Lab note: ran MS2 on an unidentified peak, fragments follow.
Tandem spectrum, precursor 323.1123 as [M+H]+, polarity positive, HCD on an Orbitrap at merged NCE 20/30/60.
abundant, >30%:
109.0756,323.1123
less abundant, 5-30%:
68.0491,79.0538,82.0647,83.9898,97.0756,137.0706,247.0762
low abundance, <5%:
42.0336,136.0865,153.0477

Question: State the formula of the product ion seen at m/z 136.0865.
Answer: C7H10N3+
Question: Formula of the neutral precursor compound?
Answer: C12H14F4N4O2
Question: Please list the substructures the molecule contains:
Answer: amide, alcohol, pyrazole
Question: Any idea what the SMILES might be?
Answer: Cc1cc(C)n(CC(=O)N2N=C(C(F)F)CC2(O)C(F)F)n1
